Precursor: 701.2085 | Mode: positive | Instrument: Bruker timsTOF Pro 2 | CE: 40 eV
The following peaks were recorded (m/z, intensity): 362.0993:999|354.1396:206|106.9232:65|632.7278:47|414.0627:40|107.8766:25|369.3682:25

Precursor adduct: [2M+Na]+
Elemental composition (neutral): C14H17F4NO4
